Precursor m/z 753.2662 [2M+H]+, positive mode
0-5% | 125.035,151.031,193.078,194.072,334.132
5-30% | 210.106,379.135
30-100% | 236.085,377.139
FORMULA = C18H21ClN4O3
FRAGMENTS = 334.132 C17H21ClN3O2+, 236.085 C13H15ClNO+, 210.106 C12H17ClN+, 151.031 C9H8Cl+
SMILES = CC1(c2ccc(Cl)cc2)CCN(C(=O)NCc2cc(C(N)=O)no2)CC1
NAME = N-[(3-carbamoyl-1,2-oxazol-5-yl)methyl]-4-(4-chlorophenyl)-4-methylpiperidine-1-carboxamide
INSTRUMENT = Bruker timsTOF Pro 2
COLLISION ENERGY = 20/40/60 eV combined
CCS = 257.9
